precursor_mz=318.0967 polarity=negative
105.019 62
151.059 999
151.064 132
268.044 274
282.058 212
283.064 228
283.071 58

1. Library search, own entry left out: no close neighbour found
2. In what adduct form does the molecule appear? [M-H]-
3. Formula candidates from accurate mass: C17H18FNO2S (-0.8 ppm), C8H19ClFN5O5 (-5.9 ppm), C11H20F3NO4S (-8.0 ppm); 56 CHNOPSFCl formulas within 10 ppm
4. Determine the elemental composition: C17H18FNO2S
5. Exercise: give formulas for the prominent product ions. 283.071 C16H13NO2S-; 282.058 C16H12NO2S-; 268.044 C15H10NO2S-; 151.064 C8H9NO2-; 151.059 C9H11S-
6. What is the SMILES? COc1cccc(F)c1NC(=O)c1cc2c(s1)CCC(C)C2
7. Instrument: Bruker timsTOF Pro 2
8. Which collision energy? 40 eV
9. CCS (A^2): 180.8
